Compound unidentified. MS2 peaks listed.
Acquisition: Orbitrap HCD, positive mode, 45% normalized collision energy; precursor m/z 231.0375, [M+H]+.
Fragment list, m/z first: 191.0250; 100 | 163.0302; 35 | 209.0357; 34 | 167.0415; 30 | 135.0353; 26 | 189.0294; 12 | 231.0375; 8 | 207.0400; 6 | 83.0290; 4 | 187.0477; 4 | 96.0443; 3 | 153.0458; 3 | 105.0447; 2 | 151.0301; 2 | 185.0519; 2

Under [M+H]+, neutral M equals 231.0375 - 1.0073 = 230.0302 Da.
Candidates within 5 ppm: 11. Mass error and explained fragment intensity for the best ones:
C9H5F3N2O2 -0.4 ppm, 41%
C14H8ClF +1.6 ppm, 2%
C10H9F2O2P -2.6 ppm, 2%
C12H4F2N2O +4.6 ppm, 38%
Alternative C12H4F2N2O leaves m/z 187.0477 unexplained; C9H5F3N2O2 annotates it as C8H6F3N2+.
Formula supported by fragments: C9H5F3N2O2, -0.4 ppm, RDBE 7.
Working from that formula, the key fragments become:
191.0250 C9H4FN2O2+, loss of F2H2
187.0477 C8H6F3N2+, loss of carbon dioxide (CO2)
167.0415 C8H5F2N2+, loss of CHFO2
163.0302 C8H4FN2O+, loss of CH2F2O
These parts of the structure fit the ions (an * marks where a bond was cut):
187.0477 *c1c(C(F)(F)F)nc2ccccn12
The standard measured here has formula C9H5F3N2O2 and structure O=C(O)c1c(C(F)(F)F)nc2ccccn12.
